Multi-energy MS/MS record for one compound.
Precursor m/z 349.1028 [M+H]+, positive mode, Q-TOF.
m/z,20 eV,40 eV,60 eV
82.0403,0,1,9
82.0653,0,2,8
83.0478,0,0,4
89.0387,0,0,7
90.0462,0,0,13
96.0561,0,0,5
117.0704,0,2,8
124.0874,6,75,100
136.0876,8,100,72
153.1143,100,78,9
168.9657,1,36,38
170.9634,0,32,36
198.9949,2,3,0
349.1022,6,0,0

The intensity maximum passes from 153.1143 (C7H13N4+) at low energy to 124.0874 (C6H10N3+) at high energy.
{"fragments": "153.1143 C7H13N4+; 136.0876 C7H10N3+; 124.0874 C6H10N3+", "formula": "C16H21BrN4", "smiles": "CC(C)(NCc1nnc2n1CCCC2)c1ccccc1Br"}
